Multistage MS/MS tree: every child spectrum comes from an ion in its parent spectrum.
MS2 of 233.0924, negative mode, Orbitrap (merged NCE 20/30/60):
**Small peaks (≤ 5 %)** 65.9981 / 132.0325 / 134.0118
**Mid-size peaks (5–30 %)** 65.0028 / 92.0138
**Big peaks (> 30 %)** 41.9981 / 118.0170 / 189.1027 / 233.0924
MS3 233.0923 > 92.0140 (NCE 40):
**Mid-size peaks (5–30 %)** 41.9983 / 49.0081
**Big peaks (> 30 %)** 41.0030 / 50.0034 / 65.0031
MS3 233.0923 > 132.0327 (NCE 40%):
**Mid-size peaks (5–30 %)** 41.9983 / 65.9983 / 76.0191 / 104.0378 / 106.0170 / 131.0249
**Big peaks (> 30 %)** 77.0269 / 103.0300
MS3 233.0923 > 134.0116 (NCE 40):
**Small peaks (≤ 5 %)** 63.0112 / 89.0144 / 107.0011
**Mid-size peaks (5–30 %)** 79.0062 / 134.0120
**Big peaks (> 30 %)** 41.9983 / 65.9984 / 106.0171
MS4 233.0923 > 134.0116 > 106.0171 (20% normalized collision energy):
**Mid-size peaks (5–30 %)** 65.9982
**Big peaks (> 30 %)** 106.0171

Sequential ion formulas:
C12H13N2O3- -(C5H9O2)-> C7H4N2O-
C12H13N2O3- -(C6H11O)-> C6H2N2O2- -(CO)-> C5H2N2O-
{"adduct": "[M-H]-", "formula": "C12H14N2O3", "smiles": "CC(C)(C)Cc1noc2ncc(C(=O)O)cc12"}
